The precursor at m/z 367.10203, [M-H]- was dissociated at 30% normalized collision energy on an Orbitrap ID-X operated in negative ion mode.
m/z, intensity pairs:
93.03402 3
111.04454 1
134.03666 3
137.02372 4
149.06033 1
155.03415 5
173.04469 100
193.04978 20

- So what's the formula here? C17H20O9
- What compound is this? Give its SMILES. COc1cc(C=CC(=O)OC2C(O)CC(O)(C(=O)O)CC2O)ccc1O
- What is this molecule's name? 4-Feruloylquinic acid
- Organisms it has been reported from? Coffea canephora, Coffea arabica
